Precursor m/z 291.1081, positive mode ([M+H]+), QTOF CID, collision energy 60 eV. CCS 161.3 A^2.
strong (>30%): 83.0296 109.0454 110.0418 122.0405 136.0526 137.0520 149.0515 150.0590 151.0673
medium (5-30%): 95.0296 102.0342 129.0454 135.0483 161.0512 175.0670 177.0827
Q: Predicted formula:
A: C14H15FN4S
Q: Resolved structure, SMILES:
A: CCn1c(CSc2nccn2C)nc2c(F)cccc21
